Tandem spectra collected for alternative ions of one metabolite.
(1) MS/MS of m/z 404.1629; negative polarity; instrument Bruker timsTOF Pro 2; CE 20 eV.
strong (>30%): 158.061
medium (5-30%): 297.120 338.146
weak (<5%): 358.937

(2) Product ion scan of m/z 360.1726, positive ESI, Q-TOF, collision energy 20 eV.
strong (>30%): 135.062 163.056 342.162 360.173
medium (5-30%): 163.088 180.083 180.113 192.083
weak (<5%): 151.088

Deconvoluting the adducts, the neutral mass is 359.1647 from 404.1629 as [M+HCOO]-; 359.1653 from 360.1726 as [M+H]+.
Molecular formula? C19H22FN3O3
For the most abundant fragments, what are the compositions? from the [M+HCOO]- precursor, 158.061 C10H8NO-
Predicted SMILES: Cc1noc(C2CC(O)C(CNC(=O)C3(c4ccccc4F)CC3)C2)n1
